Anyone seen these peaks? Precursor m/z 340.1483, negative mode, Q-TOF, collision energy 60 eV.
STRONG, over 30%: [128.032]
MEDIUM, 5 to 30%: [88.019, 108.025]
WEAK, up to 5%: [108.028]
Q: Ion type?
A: [M-H]-
Q: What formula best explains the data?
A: C16H21F2N3O3
Q: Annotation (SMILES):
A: O=C(NCCCN1CCC(O)CC1)C(=O)Nc1ccc(F)c(F)c1
